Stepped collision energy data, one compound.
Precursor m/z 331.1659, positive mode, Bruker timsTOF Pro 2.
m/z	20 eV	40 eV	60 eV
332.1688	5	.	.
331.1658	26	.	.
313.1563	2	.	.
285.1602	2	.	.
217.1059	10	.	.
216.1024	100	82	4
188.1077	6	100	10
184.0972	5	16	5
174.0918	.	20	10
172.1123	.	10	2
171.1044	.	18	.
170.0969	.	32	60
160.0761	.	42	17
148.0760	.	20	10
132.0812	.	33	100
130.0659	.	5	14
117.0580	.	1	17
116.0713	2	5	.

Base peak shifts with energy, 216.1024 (C13H14NO2+) first, then 132.0812 (C9H10N+) at the top of the ramp.
- Selected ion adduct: [M+H]+
- Main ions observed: 216.1024 C13H14NO2+, 188.1077 C12H14NO+, 184.0972 C9H14NO3+, 174.0918 C11H12NO+, 172.1123 C12H14N+, 171.1044 C12H13N+, 170.0969 C12H12N+, 160.0761 C10H10NO+
- Which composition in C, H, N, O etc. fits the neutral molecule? C18H22N2O4
- Can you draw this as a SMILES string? O=C(O)C1CCCN1C(=O)CCCN1C(=O)CCc2ccccc21
